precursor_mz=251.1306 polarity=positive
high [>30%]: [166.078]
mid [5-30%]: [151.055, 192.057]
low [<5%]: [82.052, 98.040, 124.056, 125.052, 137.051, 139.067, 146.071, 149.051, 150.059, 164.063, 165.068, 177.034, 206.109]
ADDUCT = [M+H]+
FORMULA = C12H15FN4O
NEUTRAL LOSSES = CH3NO (formamide (or NH3 + CO)) to 206.109
NAME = (2S)-2-amino-N-(5-fluoro-1-methyl-1H-1,3-benzodiazol-2-yl)butanamide
SMILES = CCC(N)C(=O)Nc1nc2cc(F)ccc2n1C
INSTRUMENT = Bruker timsTOF Pro 2
COLLISION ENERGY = 40 eV
CCS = 155.0
